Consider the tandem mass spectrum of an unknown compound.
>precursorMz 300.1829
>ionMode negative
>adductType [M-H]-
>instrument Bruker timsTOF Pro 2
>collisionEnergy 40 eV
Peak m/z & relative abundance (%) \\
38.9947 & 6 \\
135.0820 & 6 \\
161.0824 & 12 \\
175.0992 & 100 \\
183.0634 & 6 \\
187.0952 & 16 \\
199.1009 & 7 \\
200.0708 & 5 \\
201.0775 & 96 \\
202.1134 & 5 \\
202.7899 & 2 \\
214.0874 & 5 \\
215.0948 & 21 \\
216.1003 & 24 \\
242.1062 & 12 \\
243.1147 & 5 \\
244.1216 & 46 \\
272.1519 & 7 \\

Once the [M-H]- adduct is accounted for, M = 300.1829 + 1.0073 = 301.1902 Da.
How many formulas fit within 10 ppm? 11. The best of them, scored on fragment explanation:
C16H23N5O -0.3 ppm, 92%
C15H27NO5 +4.2 ppm, 86%
C16H28FNOS +8.7 ppm, 78%
C8H24FN7O4 +9.3 ppm, 58%
Final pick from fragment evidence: C16H23N5O, at -0.3 ppm, RDBE 8.
Interpreting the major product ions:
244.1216 C12H14N5O-, loss of C4H8
215.0948 C11H11N4O-, loss of C5H11N
201.0775 C10H9N4O-, loss of C6H13N
175.0992 C9H11N4-, loss of C7H11NO
161.0824 C8H9N4-, loss of C8H13NO
Formula C16H23N5O - structure CCN(CC(=O)Nc1ccc2nnc(C(C)C)n2c1)C1CC1.
